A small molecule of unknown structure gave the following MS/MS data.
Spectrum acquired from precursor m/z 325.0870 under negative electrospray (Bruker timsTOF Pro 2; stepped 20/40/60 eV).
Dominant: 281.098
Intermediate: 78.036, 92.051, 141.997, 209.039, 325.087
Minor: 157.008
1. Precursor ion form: [M-H]-
2. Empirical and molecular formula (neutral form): C14H18N2O5S
3. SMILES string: C=CCC1(NS(=O)(=O)c2ccc(C(=O)O)nc2)CCOCC1
